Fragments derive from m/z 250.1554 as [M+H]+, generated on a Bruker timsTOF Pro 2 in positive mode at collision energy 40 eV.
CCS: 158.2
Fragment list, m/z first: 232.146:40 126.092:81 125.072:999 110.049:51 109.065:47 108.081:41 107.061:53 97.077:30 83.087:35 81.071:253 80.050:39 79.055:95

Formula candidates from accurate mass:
C13H19N3O2 (+1.6 ppm), C10H20FN3O3 (-3.0 ppm), C8H20ClN7 (+5.0 ppm), C11H24NO3P (-5.0 ppm), C12H24ClNO2 (-5.8 ppm)
Assigned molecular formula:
C13H19N3O2
Which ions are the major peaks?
126.092 C7H12NO+, 125.072 C6H9N2O+, 110.049 C5H6N2O+, 109.065 C7H9O+, 108.081 C7H10N+, 107.061 C6H7N2+, 81.071 C6H9+, 79.055 C6H7+
Groups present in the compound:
amide; primary amine; pyridine
SMILES:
C1C(N)CCCC1C(=O)Nc1cccn(C)c1=O
